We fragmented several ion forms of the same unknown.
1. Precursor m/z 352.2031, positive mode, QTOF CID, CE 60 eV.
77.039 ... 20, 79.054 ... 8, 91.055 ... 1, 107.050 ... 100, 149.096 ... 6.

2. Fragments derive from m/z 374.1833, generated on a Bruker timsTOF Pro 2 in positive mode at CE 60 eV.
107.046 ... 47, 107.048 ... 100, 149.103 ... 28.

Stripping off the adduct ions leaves 351.1958 from 352.2031 as [M+H]+; 351.1941 from 374.1833 as [M+Na]+.
{"formula": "C21H25N3O2", "fragments": "from the [M+H]+ precursor, 149.096 C10H13O+; 107.050 C7H7O+; 79.054 C6H7+; 77.039 C6H5+", "name": "methyl({[3-(4-methylphenyl)-1,2,4-oxadiazol-5-yl]methyl}){[3-(propan-2-yloxy)phenyl]methyl}amine", "smiles": "C(c1cccc(OC(C)C)c1)N(C)Cc1nc(-c2ccc(C)cc2)no1"}
